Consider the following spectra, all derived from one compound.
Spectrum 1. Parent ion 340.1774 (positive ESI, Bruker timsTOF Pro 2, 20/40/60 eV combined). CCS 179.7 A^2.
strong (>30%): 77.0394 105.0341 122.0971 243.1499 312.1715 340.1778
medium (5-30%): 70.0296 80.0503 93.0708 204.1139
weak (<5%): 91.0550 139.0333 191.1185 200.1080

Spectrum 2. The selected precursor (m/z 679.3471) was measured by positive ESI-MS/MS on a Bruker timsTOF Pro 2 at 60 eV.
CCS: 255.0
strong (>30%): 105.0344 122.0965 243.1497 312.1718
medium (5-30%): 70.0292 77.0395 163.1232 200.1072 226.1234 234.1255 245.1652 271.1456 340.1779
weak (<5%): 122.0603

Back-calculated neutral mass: 339.1701 from 340.1774 as [M+H]+, 339.1699 from 679.3471 as [2M+H]+.
1. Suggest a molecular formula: C18H21N5O2
2. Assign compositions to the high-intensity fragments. from the [M+H]+ precursor, 243.1499 C15H19N2O+, 204.1139 C11H14N3O+, 122.0971 C8H12N+, 105.0341 C7H5O+, 77.0394 C6H5+
3. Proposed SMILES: O=C(c1ccccc1)N1CCC2(CCN(C(=O)c3c[nH]nn3)CC2)C1
